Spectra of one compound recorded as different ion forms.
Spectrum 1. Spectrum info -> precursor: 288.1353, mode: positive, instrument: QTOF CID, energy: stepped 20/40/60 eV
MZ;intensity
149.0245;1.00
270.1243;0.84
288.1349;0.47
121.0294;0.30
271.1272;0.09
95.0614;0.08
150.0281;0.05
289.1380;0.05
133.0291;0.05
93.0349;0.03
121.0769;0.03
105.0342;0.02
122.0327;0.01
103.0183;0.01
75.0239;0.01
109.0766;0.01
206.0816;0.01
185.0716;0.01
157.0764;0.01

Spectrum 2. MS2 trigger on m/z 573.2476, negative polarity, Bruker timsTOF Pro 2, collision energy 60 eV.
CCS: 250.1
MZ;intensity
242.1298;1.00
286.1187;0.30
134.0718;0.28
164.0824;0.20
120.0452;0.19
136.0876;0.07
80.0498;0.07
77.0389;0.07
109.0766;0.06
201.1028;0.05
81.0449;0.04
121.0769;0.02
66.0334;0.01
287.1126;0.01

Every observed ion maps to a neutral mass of 287.1280 from 288.1353 as [M+H]+, 287.1274 from 573.2476 as [2M-H]-.
Formula	C15H17N3O3
Fragments	from the [2M-H]- precursor, 286.1187 C15H16N3O3-; 242.1298 C14H16N3O-; 164.0824 C8H10N3O-; 134.0718 C7H8N3-; 120.0452 C7H6NO-
Smiles	c1cc(C(=O)O)cc(C(=O)NCCCc2cnn(C)c2)c1
